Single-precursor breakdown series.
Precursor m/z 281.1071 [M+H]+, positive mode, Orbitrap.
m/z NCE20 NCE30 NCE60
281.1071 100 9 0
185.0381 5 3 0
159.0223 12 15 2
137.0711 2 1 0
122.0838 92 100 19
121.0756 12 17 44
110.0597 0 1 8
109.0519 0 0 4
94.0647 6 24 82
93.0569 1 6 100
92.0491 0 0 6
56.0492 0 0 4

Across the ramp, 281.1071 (C12H17N4O2S+) is the base peak at the low end and 93.0569 (C6H7N+) at the high end.
1. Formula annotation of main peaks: 159.0223 C5H7N2O2S+; 122.0838 C7H10N2+; 121.0756 C7H9N2+; 94.0647 C6H8N+; 93.0569 C6H7N+
2. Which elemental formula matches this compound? C12H16N4O2S
3. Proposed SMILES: CCn1cc(S(=O)(=O)N(C)c2cccc(C)n2)cn1
